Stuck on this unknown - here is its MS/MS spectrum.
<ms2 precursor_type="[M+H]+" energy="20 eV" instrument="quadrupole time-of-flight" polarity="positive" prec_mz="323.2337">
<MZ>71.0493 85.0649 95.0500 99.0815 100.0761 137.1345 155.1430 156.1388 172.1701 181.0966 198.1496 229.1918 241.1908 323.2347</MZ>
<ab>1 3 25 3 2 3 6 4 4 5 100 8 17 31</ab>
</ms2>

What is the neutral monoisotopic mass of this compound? 322.2256. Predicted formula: C18H30N2O3. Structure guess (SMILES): Cc1ccc(CN(C)C(=O)NCC2CCCOC2C(C)(C)C)o1.
